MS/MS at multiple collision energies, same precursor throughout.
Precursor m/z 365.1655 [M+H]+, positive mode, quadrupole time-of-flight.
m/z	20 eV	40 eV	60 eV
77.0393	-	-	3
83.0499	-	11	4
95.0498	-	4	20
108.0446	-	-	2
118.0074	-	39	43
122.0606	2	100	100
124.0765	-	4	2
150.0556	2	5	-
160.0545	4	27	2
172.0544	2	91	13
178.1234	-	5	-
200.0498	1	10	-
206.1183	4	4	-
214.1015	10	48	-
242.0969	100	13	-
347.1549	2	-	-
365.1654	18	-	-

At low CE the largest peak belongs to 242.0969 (C10H16N3O2S+); by high CE, 122.0606 (C7H8NO+) is largest.
1. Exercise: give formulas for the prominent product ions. 242.0969 C10H16N3O2S+; 214.1015 C9H16N3OS+; 172.0544 C6H10N3OS+; 160.0545 C5H10N3OS+; 122.0606 C7H8NO+; 118.0074 C2H4N3OS+; 95.0498 C6H7O+; 83.0499 C5H7O+
2. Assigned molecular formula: C17H24N4O3S
3. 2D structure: CCCn1c(O)nnc1SC(C(=O)Nc1ccc(OC)cc1)C(C)C
4. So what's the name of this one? 2-[(5-hydroxy-4-propyl-4H-1,2,4-triazol-3-yl)sulfanyl]-N-(4-methoxyphenyl)-3-methylbutanamide
